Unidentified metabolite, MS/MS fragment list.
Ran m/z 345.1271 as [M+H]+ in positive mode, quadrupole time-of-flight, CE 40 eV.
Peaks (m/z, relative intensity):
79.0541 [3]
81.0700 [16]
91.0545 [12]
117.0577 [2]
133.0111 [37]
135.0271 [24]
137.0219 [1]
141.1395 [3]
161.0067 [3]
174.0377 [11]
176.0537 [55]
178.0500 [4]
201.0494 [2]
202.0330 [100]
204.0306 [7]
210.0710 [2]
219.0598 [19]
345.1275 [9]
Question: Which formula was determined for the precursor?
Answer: C18H21N2O3S+
Question: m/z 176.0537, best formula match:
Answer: C10H10NS+
Question: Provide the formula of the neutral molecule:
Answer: C18H20N2O3S
Question: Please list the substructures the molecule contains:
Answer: carboxylic acid, amide, benzene ring, thiazole
Question: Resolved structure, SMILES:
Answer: Cc1nc(-c2ccccc2)c(C(=O)NC2CCC(C(=O)O)CC2)s1
